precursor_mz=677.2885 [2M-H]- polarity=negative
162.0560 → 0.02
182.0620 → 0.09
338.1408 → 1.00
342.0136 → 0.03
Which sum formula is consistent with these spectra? C17H22FNO5. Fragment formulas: 338.1408 C17H21FNO5-, 182.0620 C9H9FNO2-. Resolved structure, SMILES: OC(=O)C(CNC(=O)COc1cc(C)ccc1F)C1CCOCC1. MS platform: Bruker timsTOF Pro 2. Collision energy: 40 eV. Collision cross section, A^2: 251.1.
